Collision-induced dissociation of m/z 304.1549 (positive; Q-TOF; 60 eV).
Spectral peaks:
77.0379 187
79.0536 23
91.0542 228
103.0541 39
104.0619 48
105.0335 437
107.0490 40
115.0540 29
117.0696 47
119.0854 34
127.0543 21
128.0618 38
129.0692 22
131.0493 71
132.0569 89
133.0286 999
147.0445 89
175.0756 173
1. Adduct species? [M+H]+
2. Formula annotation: C17H21NO4
3. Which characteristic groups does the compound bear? carboxylic acid, amide, benzene ring, piperidine
4. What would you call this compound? 1-(3,3-dimethyl-2,3-dihydro-1-benzofuran-7-carbonyl)piperidine-4-carboxylic acid
5. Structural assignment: CC1(C)COc2c(C(=O)N3CCC(C(=O)O)CC3)cccc21
